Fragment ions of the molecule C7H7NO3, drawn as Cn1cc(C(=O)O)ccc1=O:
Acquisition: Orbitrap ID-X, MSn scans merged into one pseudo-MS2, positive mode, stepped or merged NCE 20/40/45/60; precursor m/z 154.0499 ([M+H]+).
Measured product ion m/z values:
mz, relative abundance [%], Annotation
42.0337, 2, 
51.0228, 3, 
53.0384, 7, 
65.0383, 3, 
67.0413, 6, C4H5N+
78.0335, 4, C5H4N+
80.0491, 6, C5H6N+
83.0364, 3, 
96.0442, 4, C5H6NO+
108.0441, 4, C6H6NO+
110.0599, 12, C6H8NO+
111.0313, 2, C5H5NO2+
126.0547, 29, C6H8NO2+
140.0341, 3, C6H6NO3+
154.0498, 100, C7H8NO3+
